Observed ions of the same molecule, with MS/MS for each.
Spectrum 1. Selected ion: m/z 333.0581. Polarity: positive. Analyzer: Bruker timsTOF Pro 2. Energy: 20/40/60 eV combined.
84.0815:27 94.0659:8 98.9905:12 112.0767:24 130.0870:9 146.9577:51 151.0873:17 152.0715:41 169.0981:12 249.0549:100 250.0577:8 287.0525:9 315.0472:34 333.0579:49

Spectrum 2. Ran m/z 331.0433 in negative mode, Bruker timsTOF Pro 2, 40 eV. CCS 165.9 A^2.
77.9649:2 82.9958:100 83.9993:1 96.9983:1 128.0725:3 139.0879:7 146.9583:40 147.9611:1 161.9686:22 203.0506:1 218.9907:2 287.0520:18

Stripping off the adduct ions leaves 332.0508 from 333.0581 as [M+H]+, 332.0506 from 331.0433 as [M-H]-.
Q: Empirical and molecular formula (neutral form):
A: C12H16N2O5S2
Q: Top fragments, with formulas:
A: from the [M+H]+ precursor, 315.0472 C12H15N2O4S2+; 249.0549 C8H13N2O5S+; 152.0715 C8H10NO2+; 146.9577 C4H3O2S2+; 84.0815 C5H10N+
Q: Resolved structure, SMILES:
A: O=C(O)C1CCCN(C(=O)CNS(=O)(=O)c2cccs2)C1
Q: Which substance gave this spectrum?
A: 1-[2-(thiophene-2-sulfonamido)acetyl]piperidine-3-carboxylic acid
